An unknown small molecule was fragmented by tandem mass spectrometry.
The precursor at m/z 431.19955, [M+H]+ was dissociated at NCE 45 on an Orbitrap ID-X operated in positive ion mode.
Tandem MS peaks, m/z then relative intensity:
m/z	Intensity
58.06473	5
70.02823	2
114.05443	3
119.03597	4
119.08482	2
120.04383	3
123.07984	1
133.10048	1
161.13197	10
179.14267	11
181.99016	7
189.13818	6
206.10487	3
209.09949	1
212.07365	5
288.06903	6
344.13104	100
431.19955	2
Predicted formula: C23H30N2O4S. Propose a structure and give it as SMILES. Cc1cc(C(C)(C)C)cc(S(=O)(=O)Nc2ccc(C(=O)N3CCOCC3)cc2)c1C.
